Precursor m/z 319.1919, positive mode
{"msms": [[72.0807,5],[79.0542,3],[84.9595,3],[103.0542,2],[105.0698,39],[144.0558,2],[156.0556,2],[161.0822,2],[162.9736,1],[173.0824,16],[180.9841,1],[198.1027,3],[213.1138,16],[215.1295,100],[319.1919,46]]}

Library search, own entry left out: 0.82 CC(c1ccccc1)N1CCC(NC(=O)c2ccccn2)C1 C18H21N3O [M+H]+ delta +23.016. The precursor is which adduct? [M+H]+. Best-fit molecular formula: C20H22N4. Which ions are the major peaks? 215.1295 C12H15N4+; 213.1138 C12H13N4+; 173.0824 C9H9N4+; 105.0698 C8H9+; 72.0807 C4H10N+. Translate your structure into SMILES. CC(Nc1nc(N2CCCC2)nc2ccccc12)c1ccccc1. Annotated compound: importazole. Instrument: Orbitrap ID-X. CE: stepped or merged NCE 20/45/60.
